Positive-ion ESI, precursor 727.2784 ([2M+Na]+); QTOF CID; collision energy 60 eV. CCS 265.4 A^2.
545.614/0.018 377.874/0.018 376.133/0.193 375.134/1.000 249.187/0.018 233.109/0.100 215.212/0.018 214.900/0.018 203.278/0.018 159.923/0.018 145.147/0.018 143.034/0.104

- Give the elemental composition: C18H17FN6O
- Give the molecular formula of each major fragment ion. 375.134 C18H17FN6NaO+
- Report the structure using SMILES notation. COC1CC(c2nnc3cnccn23)N(Cc2cc(F)ccc2C#N)C1
